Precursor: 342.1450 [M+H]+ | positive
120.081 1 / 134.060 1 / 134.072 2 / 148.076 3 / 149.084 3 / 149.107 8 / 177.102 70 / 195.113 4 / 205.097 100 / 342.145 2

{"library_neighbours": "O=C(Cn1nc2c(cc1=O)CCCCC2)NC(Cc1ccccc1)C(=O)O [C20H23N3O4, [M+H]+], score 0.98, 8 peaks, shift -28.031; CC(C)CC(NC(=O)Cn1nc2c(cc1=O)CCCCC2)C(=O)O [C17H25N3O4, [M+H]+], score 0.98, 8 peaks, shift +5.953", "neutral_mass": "341.1376", "candidate_formulas": "C18H19N3O4 (+0.5 ppm), C11H19N9O2S (-1.5 ppm), C16H24NO5P (-4.4 ppm), C13H28ClN3OS2 (+4.4 ppm); 28 CHNOPSFCl formulas within 5 ppm", "formula": "C18H19N3O4", "precursor_ion": "C18H20N3O4+", "fragments": "205.097 C11H13N2O2+, 177.102 C10H13N2O+, 149.107 C9H13N2+, 149.084 C9H11NO+", "smiles": "CC1CCc2nn(CC(=O)Nc3ccc4c(c3)OCO4)c(=O)cc2C1", "instrument": "Orbitrap ID-X", "collision_energy": "merged NCE 15/20/60"}
